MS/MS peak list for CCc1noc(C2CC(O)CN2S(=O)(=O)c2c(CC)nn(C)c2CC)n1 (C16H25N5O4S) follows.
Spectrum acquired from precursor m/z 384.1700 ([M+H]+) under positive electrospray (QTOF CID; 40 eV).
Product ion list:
>30%: 201.0699. 5-30%: 109.0765, 137.1080, 155.0644. <5%: 70.0658, 153.1026, 165.0484, 219.0809.
Collision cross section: 181.8
